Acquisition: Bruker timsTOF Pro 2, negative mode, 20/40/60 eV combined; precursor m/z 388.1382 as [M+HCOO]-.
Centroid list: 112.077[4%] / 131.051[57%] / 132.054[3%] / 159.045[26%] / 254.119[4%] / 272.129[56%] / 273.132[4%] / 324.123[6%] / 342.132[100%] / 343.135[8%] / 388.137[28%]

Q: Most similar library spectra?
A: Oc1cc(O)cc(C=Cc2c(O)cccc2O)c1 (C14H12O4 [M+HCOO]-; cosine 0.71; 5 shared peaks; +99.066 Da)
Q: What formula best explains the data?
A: C17H20F3NO3
Q: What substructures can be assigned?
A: amide; alcohol; benzene ring; piperidine; trifluoromethyl
Q: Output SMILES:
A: O=C(N1CCC(C(O)C(F)(F)F)CC1)C1(O)Cc2ccccc2C1
